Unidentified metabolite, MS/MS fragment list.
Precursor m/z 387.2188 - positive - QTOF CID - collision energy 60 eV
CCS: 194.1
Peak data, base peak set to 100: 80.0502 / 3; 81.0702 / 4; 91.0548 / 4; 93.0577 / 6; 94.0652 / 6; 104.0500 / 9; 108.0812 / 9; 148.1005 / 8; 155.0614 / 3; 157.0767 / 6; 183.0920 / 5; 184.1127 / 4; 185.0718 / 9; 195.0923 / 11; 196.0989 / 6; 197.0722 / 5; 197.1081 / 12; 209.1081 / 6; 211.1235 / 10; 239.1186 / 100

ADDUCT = [M+H]+
FORMULA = C24H26N4O
NAME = 4-(1-{3-phenyl-5H,6H,7H,8H,9H-imidazo[1,5-a]azepine-1-carbonyl}pyrrolidin-2-yl)pyridine
SMILES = c1cnccc1C1CCCN1C(=O)c1nc(-c2ccccc2)n2c1CCCCC2
